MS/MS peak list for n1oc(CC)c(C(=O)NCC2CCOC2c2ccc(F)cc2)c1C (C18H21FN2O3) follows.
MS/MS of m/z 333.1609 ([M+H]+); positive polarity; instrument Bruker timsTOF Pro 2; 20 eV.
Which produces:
peakList = [(138.0555, 1000, "C7H8NO2+"), (161.0769, 260, "C11H10F+"), (155.0822, 157), (167.0822, 115), (179.0873, 63, "C11H12FO+"), (333.1600, 40, "C18H22FN2O3+")]
